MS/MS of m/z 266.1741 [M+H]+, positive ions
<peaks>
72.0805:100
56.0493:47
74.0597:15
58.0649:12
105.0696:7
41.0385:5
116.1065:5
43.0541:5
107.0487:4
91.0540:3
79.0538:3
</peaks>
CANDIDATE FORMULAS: C10H24ClN5O (-0.4 ppm), C8H20FN7O2 (+2.2 ppm), C13H25F2NS (-2.8 ppm), C15H23NO3 (-3.7 ppm); 5 CHNOPSFCl formulas within 5 ppm
FORMULA: C15H23NO3
FRAGMENTS: 105.0696 C8H9+; 74.0597 C3H8NO+; 72.0805 C4H10N+; 58.0649 C3H8N+; 56.0493 C3H6N+
CLASS: Benzenoids > Phenol ethers
SMILES: C=CCOc1ccccc1OCC(O)CNC(C)C
NAME: oxprenolol
INSTRUMENT: Orbitrap ID-X
COLLISION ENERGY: 60% (normalized)
